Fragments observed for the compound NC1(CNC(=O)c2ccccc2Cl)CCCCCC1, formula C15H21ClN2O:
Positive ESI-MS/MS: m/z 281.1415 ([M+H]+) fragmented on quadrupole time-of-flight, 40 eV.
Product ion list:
138.9951=100%[C7H4ClO+] 111.0003=16%[C6H4Cl+] 156.0218=11%[C7H7ClNO+] 109.1019=7%[C8H13+] 81.0708=2%[C6H9+]
